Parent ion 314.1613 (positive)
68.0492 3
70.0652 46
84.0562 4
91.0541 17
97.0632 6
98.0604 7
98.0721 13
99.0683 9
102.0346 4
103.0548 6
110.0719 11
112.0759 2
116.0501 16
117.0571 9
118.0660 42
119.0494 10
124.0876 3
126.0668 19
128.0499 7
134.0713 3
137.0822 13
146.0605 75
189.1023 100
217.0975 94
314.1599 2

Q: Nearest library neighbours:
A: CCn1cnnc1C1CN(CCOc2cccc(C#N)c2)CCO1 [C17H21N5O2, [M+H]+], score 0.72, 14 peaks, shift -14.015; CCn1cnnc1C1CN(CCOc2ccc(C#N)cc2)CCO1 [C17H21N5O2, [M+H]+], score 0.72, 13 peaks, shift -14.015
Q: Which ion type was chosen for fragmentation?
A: [M+H]+
Q: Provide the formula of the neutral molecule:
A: C16H19N5O2
Q: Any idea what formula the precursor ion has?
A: C16H20N5O2+
Q: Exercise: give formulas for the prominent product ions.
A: 217.0975 C12H13N2O2+; 189.1023 C11H13N2O+; 146.0605 C9H8NO+; 126.0668 C5H8N3O+; 118.0660 C8H8N+; 116.0501 C8H6N+; 91.0541 C7H7+; 70.0652 C4H8N+
Q: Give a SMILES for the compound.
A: [nH]1nc(C)nc1C1CN(CCOc2cccc(C#N)c2)CCO1
Q: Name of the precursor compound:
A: 3-{2-[2-(3-methyl-1H-1,2,4-triazol-5-yl)morpholin-4-yl]ethoxy}benzonitrile
Q: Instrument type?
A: Bruker timsTOF Pro 2
Q: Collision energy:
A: 40 eV
Q: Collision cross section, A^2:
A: 173.5
